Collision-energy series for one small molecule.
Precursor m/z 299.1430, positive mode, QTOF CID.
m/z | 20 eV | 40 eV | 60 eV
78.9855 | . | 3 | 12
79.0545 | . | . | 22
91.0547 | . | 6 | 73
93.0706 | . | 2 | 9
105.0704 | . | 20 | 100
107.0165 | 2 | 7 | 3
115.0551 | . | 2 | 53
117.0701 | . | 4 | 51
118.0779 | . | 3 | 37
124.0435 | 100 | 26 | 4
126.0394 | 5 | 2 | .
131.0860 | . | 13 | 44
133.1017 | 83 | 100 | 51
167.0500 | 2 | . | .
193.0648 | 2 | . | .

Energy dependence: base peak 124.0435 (C3H10NO2S+) at low CE -> 105.0704 (C8H9+) at high CE.
Adduct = [M+H]+
Fragments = 133.1017 C10H13+; 131.0860 C10H11+; 124.0435 C3H10NO2S+; 118.0779 C9H10+; 117.0701 C9H9+; 115.0551 C9H7+; 105.0704 C8H9+; 91.0547 C7H7+
Formula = C14H22N2O3S
Smiles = c1ccc(C)c(C)c1C(C)NC(=O)NCCS(C)(=O)=O
